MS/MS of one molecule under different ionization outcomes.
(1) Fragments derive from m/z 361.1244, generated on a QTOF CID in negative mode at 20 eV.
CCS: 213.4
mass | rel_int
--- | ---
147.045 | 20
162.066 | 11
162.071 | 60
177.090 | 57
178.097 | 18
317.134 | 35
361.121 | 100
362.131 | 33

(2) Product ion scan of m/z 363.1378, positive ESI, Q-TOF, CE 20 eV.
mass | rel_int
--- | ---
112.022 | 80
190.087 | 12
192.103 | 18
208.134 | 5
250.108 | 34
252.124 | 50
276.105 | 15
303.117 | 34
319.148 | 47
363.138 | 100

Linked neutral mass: 362.1317 from 361.1244 as [M-H]-, 362.1305 from 363.1378 as [M+H]+
{"formula": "C18H22N2O4S", "fragments": "from the [M+H]+ precursor, 319.148 C17H23N2O2S+, 303.117 C16H19N2O2S+, 252.124 C13H18NO4+, 250.108 C13H16NO4+, 112.022 C5H6NS+", "smiles": "COc1cc2c(cc1OC)C(CC(=O)O)N(Cc1cnc(C)s1)CC2"}
